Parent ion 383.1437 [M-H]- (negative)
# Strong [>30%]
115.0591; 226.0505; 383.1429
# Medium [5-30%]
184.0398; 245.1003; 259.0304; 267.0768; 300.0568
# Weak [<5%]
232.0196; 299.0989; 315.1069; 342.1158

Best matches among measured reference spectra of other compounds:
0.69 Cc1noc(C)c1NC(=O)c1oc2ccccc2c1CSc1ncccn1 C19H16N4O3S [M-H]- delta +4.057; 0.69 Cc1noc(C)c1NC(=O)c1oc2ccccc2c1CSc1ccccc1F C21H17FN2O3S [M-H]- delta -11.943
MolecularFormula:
C21H24N2O3S
Output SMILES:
Cc1noc(C)c1NC(=O)c1oc2ccccc2c1CSC1CCCCC1
Which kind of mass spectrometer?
Bruker timsTOF Pro 2
CE:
20 eV
Collision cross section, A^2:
192.3
